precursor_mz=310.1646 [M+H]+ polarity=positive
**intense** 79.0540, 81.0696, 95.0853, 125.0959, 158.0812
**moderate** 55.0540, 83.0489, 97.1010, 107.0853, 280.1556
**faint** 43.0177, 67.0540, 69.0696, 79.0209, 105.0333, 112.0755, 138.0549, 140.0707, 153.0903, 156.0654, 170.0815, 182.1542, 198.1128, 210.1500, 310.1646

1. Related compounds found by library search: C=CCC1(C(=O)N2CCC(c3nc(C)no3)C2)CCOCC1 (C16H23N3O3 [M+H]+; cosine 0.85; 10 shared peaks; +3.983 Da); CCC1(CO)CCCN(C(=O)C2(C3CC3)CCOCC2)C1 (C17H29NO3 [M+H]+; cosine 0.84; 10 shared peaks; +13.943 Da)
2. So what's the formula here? C16H23NO5
3. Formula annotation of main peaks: 280.1556 C15H22NO4+, 158.0812 C7H12NO3+, 125.0959 C8H13O+, 107.0853 C8H11+, 95.0853 C7H11+, 81.0696 C6H9+, 79.0540 C6H7+, 55.0540 C4H7+
4. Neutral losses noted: CH2O (formaldehyde) to 280.1556
5. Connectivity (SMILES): O=C(O)C12COCC1CN(C(=O)C1(C3CC3)CCOCC1)C2
6. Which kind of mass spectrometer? Orbitrap ID-X
7. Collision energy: 30% (normalized)
